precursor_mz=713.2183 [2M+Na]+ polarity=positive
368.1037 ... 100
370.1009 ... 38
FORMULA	C19H20ClNO3
PRECURSOR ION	C38H40Cl2N2NaO6+
INSTRUMENT	Bruker timsTOF Pro 2
COLLISION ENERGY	stepped 20/40/60 eV
CCS	262.9
